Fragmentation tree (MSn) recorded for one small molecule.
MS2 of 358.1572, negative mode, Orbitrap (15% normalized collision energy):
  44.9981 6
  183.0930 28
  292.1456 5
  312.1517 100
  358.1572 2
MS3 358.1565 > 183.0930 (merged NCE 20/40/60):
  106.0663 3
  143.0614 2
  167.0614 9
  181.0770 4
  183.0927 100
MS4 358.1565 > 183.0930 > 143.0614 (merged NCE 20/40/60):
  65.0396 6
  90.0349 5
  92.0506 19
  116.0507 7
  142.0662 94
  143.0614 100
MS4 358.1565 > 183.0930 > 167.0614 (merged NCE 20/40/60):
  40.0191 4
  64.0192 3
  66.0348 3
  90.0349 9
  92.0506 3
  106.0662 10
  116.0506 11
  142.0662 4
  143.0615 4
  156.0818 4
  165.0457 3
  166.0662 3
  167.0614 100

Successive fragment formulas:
C19H21FN3O3- -(C7H10FNO3)-> C12H11N2- -(C3H4)-> C9H7N2-
C19H21FN3O3- -(C7H10FNO3)-> C12H11N2- -(CH4)-> C11H7N2-
{"adduct": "[M+HCOO]-", "formula": "C18H20FN3O", "smiles": "Cc1cc(NC(=O)NC2CC(C)(F)C2)ccc1-c1ccncc1"}
